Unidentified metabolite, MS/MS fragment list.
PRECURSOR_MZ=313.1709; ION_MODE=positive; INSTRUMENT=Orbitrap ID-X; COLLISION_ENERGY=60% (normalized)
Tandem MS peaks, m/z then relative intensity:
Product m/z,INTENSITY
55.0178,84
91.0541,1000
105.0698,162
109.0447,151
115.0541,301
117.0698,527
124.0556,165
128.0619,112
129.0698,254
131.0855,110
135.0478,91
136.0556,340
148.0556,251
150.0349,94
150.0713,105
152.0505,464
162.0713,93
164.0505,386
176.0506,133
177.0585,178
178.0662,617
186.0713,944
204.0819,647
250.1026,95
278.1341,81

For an [M+H]+ ion, the uncharged species has mass 313.1709 - 1.0073 = 312.1636 Da.
Filtering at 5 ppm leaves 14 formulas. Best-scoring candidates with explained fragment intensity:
C19H21FN2O -0.5 ppm, 98%
C16H22F2N2O2 -4.2 ppm, 74%
C12H18F2N8 +4.4 ppm, 51%
C19H21FN2O is favoured by the fragmentation data (-0.5 ppm; RDBE 10).
Assign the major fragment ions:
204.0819 C12H11FNO+, loss of C7H11N
186.0713 C12H9FN+, loss of C7H13NO
178.0662 C10H9FNO+, loss of C9H13N
164.0505 C9H7FNO+, loss of C10H15N
152.0505 C8H7FNO+, loss of C11H15N
136.0556 C8H7FN+, loss of C11H15NO
117.0698 C9H9+, loss of C10H13FN2O
115.0541 C9H7+, loss of C10H15FN2O
91.0541 C7H7+, loss of C12H15FN2O; benzyl/tropylium
Annotation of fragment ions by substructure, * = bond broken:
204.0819 *C(=O)c1c(F)cccc1N1CCC(*)CC1
91.0541 *Cc1ccccc1
Compound: c1ccc(F)c(C(N)=O)c1N1CCC(Cc2ccccc2)CC1; Formula: C19H21FN2O
